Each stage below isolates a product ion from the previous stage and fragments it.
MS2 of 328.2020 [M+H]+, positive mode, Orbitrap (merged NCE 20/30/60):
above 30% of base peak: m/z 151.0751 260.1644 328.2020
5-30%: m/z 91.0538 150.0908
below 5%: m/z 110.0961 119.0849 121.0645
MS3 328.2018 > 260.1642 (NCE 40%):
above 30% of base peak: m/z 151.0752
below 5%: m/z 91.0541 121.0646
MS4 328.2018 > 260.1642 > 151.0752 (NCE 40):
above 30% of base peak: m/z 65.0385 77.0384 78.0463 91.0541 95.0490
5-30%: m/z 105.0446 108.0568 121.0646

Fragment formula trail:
C19H26N3O2+ -(C3H4N2)-> C16H22NO2+ -(C7H11N)-> C9H11O2+
From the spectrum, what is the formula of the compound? C19H25N3O2
Any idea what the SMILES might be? COc1cc(CN2C3CCC2CC(n2cccn2)C3)cc(OC)c1
